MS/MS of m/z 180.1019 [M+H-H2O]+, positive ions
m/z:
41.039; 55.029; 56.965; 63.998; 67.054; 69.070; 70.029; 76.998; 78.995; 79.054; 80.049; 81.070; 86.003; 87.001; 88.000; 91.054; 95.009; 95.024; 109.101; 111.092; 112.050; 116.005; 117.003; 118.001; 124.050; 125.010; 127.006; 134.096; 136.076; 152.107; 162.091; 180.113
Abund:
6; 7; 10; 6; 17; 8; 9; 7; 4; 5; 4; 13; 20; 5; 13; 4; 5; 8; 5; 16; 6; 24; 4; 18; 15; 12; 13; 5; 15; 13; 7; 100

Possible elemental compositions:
C10H15NO3 (0.0 ppm), C8H17F2NS (+1.1 ppm), C5H16ClN5O (+4.3 ppm)
Formula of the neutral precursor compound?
C10H15NO3
What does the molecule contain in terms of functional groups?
carboxylic acid, lactam
Connectivity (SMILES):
OC(=O)C1CC(=O)NC2CCCCC21
Instrument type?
Orbitrap ID-X, MSn scans merged into one pseudo-MS2
Collision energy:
NCE 20/40/45/60 merged
